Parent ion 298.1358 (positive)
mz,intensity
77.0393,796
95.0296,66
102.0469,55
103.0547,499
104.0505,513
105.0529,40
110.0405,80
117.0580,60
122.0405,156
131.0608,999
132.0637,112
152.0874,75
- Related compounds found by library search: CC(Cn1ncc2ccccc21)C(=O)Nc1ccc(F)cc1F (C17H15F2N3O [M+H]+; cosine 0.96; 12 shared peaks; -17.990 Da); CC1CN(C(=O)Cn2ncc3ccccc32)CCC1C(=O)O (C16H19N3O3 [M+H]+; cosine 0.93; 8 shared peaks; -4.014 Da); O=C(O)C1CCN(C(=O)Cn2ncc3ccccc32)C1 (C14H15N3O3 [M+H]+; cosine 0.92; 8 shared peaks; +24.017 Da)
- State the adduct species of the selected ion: [M+H]+
- what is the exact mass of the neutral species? 297.1277
- What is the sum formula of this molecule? C17H16FN3O
- Give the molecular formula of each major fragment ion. 152.0874 C9H11FN+; 131.0608 C8H7N2+; 122.0405 C7H5FN+; 110.0405 C6H5FN+; 95.0296 C6H4F+
- Double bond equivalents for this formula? 11
- Structure, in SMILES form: CC(Cn1ncc2ccccc21)C(=O)Nc1ccccc1F
- Instrument: Bruker timsTOF Pro 2
- Collision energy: 60 eV
- Collision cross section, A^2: 169.9
